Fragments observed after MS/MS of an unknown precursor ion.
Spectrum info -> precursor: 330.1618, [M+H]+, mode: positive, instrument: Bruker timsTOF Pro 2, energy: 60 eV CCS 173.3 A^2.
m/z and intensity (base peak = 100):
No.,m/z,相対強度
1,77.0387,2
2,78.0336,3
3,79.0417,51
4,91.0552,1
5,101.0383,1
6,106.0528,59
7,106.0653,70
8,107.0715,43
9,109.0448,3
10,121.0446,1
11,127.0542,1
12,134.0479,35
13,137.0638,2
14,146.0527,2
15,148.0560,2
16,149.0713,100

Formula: C18H20FN3O2
Smiles: CC(NC(=O)N1CCOC(c2cccc(F)c2)C1)c1cccnc1
